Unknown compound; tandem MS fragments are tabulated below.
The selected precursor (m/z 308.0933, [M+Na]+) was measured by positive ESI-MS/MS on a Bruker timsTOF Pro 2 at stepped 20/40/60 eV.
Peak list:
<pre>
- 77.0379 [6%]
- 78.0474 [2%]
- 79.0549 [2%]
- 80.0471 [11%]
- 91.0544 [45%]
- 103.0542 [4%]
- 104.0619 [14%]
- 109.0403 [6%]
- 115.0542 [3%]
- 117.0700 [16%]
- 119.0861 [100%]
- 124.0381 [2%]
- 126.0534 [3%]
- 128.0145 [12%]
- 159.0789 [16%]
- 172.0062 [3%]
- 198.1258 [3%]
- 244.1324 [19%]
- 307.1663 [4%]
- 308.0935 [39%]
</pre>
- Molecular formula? C13H19NO4S
- Any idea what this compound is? 2-[N-methyl(4-ethylphenyl)methanesulfonamido]propanoic acid
- Please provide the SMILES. O=S(=O)(Cc1ccc(CC)cc1)N(C)C(C)C(=O)O
